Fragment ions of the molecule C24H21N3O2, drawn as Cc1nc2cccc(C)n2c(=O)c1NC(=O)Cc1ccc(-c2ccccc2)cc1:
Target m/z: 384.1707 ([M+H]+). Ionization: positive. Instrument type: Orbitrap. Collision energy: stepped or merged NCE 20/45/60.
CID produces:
strong (>30%): 147.0914 [C9H11N2+] 167.0854 [C13H11+] 190.0973 [C10H12N3O+] 384.1704 [C24H22N3O2+]
medium (5-30%): 110.0597 145.0758 [C9H9N2+] 186.1025 [C11H12N3+] 366.1593 [C24H20N3O+]
